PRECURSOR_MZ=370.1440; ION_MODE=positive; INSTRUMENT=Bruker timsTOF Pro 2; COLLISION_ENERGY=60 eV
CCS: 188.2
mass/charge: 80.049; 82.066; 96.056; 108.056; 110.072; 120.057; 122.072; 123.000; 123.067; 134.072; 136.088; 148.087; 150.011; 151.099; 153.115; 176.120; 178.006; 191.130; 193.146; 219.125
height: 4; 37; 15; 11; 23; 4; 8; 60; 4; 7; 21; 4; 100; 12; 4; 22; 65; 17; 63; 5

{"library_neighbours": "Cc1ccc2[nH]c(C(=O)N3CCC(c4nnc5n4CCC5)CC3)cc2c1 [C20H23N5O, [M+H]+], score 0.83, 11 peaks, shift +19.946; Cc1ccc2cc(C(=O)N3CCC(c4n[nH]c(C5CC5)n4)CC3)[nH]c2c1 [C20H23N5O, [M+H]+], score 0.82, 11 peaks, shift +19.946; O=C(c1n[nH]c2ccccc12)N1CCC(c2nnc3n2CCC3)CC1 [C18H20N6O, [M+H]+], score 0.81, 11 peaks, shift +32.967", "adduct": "[M+H]+", "candidate_formulas": "C10H22F3N3O8 (+2.2 ppm), C19H20ClN5O (+2.9 ppm), C14H20FN7O2S (-4.3 ppm), C13H19N7O6 (-8.0 ppm); 84 CHNOPSFCl formulas within 10 ppm", "formula": "C19H20ClN5O", "fragments": "193.146 C10H17N4+, 178.006 C9H5ClNO+, 150.011 C8H5ClN+", "smiles": "O=C(c1[nH]c2ccccc2c1Cl)N1CCC(c2nncn2C2CC2)CC1"}
